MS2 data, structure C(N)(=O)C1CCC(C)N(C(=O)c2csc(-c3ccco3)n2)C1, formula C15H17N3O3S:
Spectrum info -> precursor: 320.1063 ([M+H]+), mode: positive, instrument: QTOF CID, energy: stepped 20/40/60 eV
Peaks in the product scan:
| ProductMz | Relative intensity |
| ---: | ---: |
| 177.9961 | 100 |
| 106.0290 | 51 |
| 303.0801 | 30 |
| 320.1062 | 24 |
| 150.0013 | 12 |
| 179.9931 | 7 |
| 125.1077 | 5 |
| 196.0068 | 4 |
| 81.0696 | 2 |
| 122.0064 | 2 |
CCS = 168.9
